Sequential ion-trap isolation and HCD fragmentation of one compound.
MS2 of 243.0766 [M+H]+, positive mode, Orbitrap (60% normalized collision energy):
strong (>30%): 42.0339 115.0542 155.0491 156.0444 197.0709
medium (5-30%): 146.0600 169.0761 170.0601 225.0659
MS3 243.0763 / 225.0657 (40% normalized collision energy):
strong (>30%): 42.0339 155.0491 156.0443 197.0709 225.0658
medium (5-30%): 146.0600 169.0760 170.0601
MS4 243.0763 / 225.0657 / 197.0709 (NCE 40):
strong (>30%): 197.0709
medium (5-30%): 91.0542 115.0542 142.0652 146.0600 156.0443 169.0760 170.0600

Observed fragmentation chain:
C13H11N2O3+, minus H2O gives C13H9N2O2+, minus CO gives C12H9N2O+
formula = C13H10N2O3
smiles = Cn1cc(C(=O)O)c(-c2coc3ccccc23)n1
name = 3-(1-benzofuran-3-yl)-1-methyl-1H-pyrazole-4-carboxylic acid
